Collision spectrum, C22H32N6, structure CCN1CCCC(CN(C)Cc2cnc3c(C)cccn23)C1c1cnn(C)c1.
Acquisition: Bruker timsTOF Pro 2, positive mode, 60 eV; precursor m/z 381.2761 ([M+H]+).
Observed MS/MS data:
SMALL, ≤ 5 %: [92.0503 [C6H6N+]]
MEDIUM, 5–30 %: [133.0763 [C8H9N2+] / 144.0695 [C9H8N2+]]
LARGE, > 30 %: [145.0770 [C9H9N2+]]
CCS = 187.6
